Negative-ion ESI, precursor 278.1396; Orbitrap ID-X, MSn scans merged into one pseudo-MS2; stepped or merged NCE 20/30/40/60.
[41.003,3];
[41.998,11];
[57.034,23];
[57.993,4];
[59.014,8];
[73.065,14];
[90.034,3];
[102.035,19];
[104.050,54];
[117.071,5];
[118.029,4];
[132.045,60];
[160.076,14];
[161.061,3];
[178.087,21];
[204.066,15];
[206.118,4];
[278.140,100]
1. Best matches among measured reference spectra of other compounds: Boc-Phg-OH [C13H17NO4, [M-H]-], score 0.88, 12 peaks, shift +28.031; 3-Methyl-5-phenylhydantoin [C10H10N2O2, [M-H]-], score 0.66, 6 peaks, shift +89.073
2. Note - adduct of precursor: [M-H]-
3. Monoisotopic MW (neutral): 279.1471
4. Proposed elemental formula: C15H21NO4
5. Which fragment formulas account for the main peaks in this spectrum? 132.045 C8H6NO-, 104.050 C7H6N-, 57.034 C3H5O-
6. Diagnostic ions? 59.014 = acetate or sugar cross-ring ion; 41.998 = cyanate
7. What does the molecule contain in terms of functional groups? carboxylic acid; carbamate; benzene ring
8. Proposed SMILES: CC(C)(C)OC(=O)N(CCC(=O)O)Cc1ccccc1
